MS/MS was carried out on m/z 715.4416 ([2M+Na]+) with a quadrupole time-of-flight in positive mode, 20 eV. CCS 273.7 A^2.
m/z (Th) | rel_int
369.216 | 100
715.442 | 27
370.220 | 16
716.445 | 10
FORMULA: C20H30N2O3
FRAGMENTS: 369.216 C20H30N2NaO3+
RDBE: 7
